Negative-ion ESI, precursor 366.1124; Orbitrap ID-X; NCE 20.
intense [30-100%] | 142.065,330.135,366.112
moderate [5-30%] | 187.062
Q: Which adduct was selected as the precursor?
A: [M+Cl]-
Q: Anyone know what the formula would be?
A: C19H17N5O
Q: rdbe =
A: 14
Q: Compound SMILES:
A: O=C(NCCc1nnc2ccccn12)Nc1cccc2ccccc12
